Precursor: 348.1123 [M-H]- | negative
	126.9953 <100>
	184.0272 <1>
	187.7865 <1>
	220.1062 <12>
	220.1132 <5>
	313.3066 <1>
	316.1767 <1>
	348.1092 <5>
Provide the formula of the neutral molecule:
C17H20ClN3O3
Which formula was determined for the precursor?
C17H19ClN3O3-
What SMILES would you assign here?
CC1Cc2c(C(=O)NCCOc3ccccc3Cl)n[nH]c2C(C)O1
Which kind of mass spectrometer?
Bruker timsTOF Pro 2
Which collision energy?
20/40/60 eV combined
CCS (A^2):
199.5
